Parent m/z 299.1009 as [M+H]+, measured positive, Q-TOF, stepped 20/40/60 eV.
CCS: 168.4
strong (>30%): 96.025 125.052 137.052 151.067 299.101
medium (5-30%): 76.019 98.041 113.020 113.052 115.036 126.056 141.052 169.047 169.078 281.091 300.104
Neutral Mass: 298.0929
Precursor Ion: C14H14F3N2O2+
Formula: C14H13F3N2O2
Groups: alcohol, benzene ring, pyridine, aryl fluoride
Smiles: OC(CNc1ccc(F)cn1)COc1ccc(F)c(F)c1
Name: 1-(3,4-difluorophenoxy)-3-[(5-fluoropyridin-2-yl)amino]propan-2-ol
